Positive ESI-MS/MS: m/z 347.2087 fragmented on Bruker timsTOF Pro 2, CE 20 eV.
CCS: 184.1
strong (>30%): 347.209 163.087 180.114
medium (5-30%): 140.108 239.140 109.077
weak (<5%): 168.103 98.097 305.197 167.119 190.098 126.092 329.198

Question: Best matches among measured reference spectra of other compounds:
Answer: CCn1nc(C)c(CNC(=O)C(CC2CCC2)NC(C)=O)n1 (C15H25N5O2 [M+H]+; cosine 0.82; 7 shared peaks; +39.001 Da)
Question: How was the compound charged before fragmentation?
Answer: [M+H]+
Question: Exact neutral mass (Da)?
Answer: 346.2005
Question: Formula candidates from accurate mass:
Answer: C15H27FN4O4 (-0.6 ppm), C18H26N4O3 (+2.7 ppm), C18H26F4N2 (-5.2 ppm), C15H30N4O3S (-7.0 ppm); 27 CHNOPSFCl formulas within 10 ppm
Question: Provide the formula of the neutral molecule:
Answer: C18H26N4O3
Question: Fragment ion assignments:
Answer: 180.114 C9H14N3O+; 163.087 C9H11N2O+; 140.108 C8H14NO+
Question: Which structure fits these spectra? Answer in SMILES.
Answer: CC(=O)NC(C(=O)NCCC(=O)Nc1cccc(C)n1)C1CCCC1
